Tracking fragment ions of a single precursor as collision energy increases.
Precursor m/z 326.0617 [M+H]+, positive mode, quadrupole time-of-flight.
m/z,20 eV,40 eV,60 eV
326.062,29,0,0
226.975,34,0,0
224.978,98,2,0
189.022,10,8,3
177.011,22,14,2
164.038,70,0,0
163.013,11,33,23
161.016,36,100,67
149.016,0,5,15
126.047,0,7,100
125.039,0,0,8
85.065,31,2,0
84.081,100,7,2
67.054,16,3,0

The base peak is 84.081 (C5H10N+) when the collision energy is low and 126.047 (C10H6+) when it is high.
MS2 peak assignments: 224.978 C10H6ClO2S+; 164.038 C5H10NO3S+; 161.016 C10H6Cl+; 126.047 C10H6+; 85.065 C5H9O+; 84.081 C5H10N+; 67.054 C5H7+
Which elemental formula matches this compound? C15H16ClNO3S
What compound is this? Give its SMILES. O=S(=O)(NCC1CCCO1)c1ccc(Cl)c2ccccc12
